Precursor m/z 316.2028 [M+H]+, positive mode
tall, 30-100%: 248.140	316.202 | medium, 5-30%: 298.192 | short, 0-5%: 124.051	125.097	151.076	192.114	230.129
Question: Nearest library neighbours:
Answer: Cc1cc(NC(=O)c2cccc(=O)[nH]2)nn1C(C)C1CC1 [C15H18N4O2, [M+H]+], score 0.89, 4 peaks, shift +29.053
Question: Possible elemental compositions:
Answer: C11H25N9S (+0.5 ppm), C18H25N3O2 (+2.7 ppm), C15H29N3O2S (-8.0 ppm); 18 CHNOPSFCl formulas within 10 ppm
Question: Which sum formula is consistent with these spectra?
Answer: C18H25N3O2
Question: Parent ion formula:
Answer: C18H26N3O2+
Question: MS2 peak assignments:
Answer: 298.192 C18H24N3O+; 248.140 C13H18N3O2+; 230.129 C13H16N3O+; 151.076 C9H11O2+; 125.097 C8H13O+
Question: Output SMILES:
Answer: Cc1oc(C(C)C)cc1C(=O)Nc1cc(C)n(C(C)C2CC2)n1
Question: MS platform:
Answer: Bruker timsTOF Pro 2
Question: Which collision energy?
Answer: 20 eV
Question: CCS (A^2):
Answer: 185.9
